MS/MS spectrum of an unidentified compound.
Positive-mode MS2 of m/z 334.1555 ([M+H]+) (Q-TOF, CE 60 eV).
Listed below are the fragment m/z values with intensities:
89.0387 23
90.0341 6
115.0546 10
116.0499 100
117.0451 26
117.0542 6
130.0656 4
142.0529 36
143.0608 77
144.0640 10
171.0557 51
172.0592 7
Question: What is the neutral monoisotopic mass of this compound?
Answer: 333.1477
Question: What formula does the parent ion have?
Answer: C20H20N3O2+
Question: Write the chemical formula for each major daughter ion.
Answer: 171.0557 C10H7N2O+, 143.0608 C9H7N2+, 142.0529 C9H6N2+, 116.0499 C8H6N+, 89.0387 C7H5+
Question: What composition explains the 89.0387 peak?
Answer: C7H5+
Question: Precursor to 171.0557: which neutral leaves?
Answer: C10H13NO
Question: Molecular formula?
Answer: C20H19N3O2
Question: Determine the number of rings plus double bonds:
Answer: 13
Question: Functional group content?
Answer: amide; methoxy; benzene ring; pyrazole
Question: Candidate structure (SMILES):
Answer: COc1ccc2c(c1)CCCN2C(=O)c1ccc(-n2cccn2)cc1
